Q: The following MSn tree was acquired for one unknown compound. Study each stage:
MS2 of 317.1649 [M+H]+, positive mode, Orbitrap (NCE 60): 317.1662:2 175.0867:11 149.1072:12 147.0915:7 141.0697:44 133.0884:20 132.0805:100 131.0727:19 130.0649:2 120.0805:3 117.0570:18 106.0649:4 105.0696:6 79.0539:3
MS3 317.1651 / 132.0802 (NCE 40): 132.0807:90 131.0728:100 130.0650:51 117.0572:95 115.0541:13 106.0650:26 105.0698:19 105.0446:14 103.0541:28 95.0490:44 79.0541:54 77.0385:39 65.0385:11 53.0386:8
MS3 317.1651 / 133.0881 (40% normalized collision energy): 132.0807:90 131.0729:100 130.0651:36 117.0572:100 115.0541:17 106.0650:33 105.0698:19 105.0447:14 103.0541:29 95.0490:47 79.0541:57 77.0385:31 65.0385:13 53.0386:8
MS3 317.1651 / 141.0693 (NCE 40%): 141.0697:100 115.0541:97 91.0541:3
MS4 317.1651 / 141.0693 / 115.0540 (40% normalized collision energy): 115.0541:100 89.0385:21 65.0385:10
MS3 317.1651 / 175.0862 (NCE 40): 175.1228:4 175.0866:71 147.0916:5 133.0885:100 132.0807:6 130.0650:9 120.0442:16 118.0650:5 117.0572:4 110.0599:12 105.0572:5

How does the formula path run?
C21H21N2O+, minus C12H11NO gives C9H10N+
C21H21N2O+, minus C12H10NO gives C9H11N+
C21H21N2O+, minus C10H12N2O gives C11H9+, minus C2H2 gives C9H7+
C21H21N2O+, minus C11H10 gives C10H11N2O+
- Formula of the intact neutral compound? C21H20N2O
- Can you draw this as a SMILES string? O=C(Cc1cccc2ccccc12)NCc1ccc(C2CC2)nc1
